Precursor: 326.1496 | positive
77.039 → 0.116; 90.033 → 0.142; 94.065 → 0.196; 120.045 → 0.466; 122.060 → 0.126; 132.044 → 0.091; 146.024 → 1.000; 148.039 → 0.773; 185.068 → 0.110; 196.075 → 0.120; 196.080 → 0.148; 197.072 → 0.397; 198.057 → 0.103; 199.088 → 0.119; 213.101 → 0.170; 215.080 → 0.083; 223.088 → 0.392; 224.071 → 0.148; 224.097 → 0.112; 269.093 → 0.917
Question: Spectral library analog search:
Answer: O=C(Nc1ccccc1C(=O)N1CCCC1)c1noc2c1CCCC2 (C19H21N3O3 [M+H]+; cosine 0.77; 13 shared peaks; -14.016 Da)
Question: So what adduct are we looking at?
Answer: [M+H]+
Question: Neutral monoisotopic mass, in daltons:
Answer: 325.1426
Question: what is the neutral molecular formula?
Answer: C18H19N3O3
Question: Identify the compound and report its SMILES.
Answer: O=C(NC1CC1)c1ccccc1NC(=O)c1noc2c1CCCC2
Question: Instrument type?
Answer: Bruker timsTOF Pro 2
Question: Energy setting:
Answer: 40 eV
Question: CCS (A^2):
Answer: 194.4
